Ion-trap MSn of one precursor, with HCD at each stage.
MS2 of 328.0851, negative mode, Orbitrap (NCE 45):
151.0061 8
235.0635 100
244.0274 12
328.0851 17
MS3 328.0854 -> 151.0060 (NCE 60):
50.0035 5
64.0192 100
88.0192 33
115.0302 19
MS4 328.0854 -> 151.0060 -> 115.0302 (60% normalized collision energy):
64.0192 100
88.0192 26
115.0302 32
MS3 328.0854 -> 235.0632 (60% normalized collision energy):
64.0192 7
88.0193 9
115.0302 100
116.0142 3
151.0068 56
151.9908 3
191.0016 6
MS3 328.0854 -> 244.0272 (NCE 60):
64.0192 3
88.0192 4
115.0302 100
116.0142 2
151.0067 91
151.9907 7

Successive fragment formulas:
C17H15ClN3O2- -(C5H8O)-> C12H7ClN3O-
Ion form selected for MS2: [M-H]-. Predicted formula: C17H16ClN3O2. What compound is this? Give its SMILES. c12cccnc1nc(-c1ccc(NC(=O)CCCC)cc1Cl)o2.
